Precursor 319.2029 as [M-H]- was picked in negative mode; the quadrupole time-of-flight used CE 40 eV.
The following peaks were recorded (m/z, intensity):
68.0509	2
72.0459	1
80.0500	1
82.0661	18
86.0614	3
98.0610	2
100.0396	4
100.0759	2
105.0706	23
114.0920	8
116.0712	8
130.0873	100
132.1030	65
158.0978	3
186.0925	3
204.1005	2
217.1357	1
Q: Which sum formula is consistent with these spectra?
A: C18H28N2O3
Q: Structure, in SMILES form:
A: Cc1ccc2c(c1)C(NC(=O)N(CC(C)O)C(C)CO)CCC2
Q: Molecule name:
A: 3-(1-hydroxypropan-2-yl)-3-(2-hydroxypropyl)-1-(7-methyl-1,2,3,4-tetrahydronaphthalen-1-yl)urea
